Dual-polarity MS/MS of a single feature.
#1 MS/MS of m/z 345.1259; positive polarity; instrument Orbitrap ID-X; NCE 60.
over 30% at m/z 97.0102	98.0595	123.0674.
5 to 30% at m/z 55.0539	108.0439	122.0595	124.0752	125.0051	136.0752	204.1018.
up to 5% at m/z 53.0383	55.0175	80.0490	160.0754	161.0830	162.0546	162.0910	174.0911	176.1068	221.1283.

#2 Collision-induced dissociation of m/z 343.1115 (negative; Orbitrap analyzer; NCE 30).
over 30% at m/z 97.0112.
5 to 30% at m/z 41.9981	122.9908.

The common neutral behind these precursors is 344.1186 from 345.1259 as [M+H]+; 344.1188 from 343.1115 as [M-H]-.
Q: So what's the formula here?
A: C18H20N2O3S
Q: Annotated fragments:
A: from the [M+H]+ precursor, 204.1018 C12H14NO2+, 136.0752 C8H10NO+, 123.0674 C7H9NO+, 98.0595 C5H8NO+, 97.0102 C5H5S+
Q: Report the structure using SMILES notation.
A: COc1ccc(N2CC(CNC(=O)Cc3cccs3)CC2=O)cc1
